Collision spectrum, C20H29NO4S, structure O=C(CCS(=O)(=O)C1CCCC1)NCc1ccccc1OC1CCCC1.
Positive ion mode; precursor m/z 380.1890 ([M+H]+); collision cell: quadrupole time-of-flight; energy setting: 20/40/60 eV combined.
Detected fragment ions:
strong (>30%): 107.050 [C7H7O+] 206.085 [C8H16NO3S+]
medium (5-30%): 77.040 [C6H5+] 79.055 [C6H7+] 102.986 [C3H3O2S+] 120.996 [C3H5O3S+] 175.113 [C12H15O+] 189.059 [C8H13O3S+] 312.127 [C15H22NO4S+]
weak (<5%): 218.086 [C9H16NO3S+]
